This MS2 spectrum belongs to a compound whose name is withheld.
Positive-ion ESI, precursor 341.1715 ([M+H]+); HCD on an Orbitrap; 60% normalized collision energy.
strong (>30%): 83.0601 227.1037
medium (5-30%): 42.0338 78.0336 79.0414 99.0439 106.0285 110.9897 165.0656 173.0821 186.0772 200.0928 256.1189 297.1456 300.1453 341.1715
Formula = C17H20N6O2
Smiles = Cc1nccn1-c1cc(N2CCC3(CC2)OCCO3)nc2ccnn12
